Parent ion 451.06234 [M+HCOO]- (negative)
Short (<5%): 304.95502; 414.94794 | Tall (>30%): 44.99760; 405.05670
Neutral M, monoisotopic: 406.0641. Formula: C17H19BrN4O3. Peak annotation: 405.05670 C17H18BrN4O3-. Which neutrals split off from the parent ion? CH2O2 (formic acid from the adduct) to 405.05670. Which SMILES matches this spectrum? COc1ccc(Br)c(C(=O)N2CCC(n3cc(NC(C)=O)cn3)C2)c1. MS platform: Orbitrap ID-X. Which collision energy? NCE 15.
